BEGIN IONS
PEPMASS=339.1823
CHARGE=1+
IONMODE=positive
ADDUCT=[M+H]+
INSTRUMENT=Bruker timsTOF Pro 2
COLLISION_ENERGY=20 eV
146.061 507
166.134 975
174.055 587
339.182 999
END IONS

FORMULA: C19H22N4O2
FRAGMENTS: 174.055 C10H8NO2+, 166.134 C9H16N3+, 146.061 C9H8NO+
SMILES: C1c2ccccc2C(=O)N1CC(=O)N1CCCC(c2cc(C)[nH]n2)C1
